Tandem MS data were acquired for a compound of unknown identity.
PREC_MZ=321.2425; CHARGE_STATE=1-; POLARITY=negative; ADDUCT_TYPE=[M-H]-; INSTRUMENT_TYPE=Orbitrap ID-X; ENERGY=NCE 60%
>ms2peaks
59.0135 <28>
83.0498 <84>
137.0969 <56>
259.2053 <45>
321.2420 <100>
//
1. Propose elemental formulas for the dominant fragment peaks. 259.2053 C18H27O-, 137.0969 C9H13O-, 83.0498 C5H7O-
2. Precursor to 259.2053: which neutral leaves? C2H6O2
3. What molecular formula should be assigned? C20H34O3
4. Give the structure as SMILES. C=C1CCC2C(C)(C)CC(O)CC2(C)C1CCC(C)CC(=O)O
